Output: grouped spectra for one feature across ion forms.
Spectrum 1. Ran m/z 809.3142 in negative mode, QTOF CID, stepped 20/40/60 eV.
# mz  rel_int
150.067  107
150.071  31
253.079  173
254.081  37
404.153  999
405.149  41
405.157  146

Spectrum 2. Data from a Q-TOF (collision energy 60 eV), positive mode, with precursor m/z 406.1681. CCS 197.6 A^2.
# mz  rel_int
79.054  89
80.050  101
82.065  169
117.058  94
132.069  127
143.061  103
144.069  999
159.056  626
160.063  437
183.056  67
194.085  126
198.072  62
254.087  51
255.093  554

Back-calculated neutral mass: 405.1607 from 809.3142 as [2M-H]-; 405.1608 from 406.1681 as [M+H]+.
Formula: C22H20FN5O2
Fragments: from the [M+H]+ precursor, 255.093 C15H12FN2O+; 159.056 C9H7N2O+; 82.065 C5H8N+; 80.050 C5H6N+; 79.054 C6H7+
Smiles: O=C(CCCCc1c[nH]nn1)Nc1ccc(Oc2ccc(F)cc2)c2ccncc12
